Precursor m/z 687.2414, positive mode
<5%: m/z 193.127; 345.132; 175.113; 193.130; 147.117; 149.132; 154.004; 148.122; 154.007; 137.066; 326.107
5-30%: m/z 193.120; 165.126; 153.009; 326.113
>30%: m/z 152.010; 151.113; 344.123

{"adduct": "[2M+H]+", "formula": "C15H19F2N3O2S", "smiles": "O=C(CC12CC3CC(CC(O)(C3)C1)C2)Nc1nnc(C(F)F)s1", "instrument": "Bruker timsTOF Pro 2", "collision_energy": "60 eV", "ccs": "249.5"}
